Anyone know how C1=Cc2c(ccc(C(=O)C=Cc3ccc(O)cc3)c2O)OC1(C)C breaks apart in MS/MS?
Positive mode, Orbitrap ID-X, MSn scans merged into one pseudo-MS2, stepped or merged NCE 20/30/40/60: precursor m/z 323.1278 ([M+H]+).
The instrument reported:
30-100%: 203.070
5-30%: 77.038; 91.054; 105.033; 133.028; 147.080; 149.023; 161.023; 323.127
0-5%: 51.023; 65.038; 79.054; 81.070; 109.065; 119.085; 128.062; 129.070; 160.052; 161.060; 185.060
